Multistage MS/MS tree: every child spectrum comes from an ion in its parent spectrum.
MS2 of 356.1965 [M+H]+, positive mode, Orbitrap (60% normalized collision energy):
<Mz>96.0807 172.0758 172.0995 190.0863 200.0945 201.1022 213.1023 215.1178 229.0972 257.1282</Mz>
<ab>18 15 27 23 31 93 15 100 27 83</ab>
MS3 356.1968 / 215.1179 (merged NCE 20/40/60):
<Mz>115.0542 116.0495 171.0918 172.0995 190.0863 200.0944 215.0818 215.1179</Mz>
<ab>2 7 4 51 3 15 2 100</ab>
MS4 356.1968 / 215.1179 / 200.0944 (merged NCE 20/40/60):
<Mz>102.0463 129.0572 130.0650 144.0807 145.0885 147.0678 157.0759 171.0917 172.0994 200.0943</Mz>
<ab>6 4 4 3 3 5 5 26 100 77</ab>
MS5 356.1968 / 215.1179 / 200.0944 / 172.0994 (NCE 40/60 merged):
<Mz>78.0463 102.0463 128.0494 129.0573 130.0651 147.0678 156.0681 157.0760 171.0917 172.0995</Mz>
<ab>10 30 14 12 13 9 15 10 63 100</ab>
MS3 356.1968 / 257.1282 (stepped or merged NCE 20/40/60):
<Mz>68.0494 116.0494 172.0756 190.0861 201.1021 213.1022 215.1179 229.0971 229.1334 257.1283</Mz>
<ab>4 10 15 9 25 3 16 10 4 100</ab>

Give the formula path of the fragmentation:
C20H26N3O3+, minus C7H11NO2 gives C13H15N2O+, minus CH3 gives C12H12N2O+, minus CO gives C11H12N2+
C20H26N3O3+, minus C5H9NO gives C15H17N2O2+
Formula: C20H25N3O3
Smiles: C(=O)(C1CN(c2cc(C)c3ccc(OC)cc3n2)CCO1)N1CCCC1
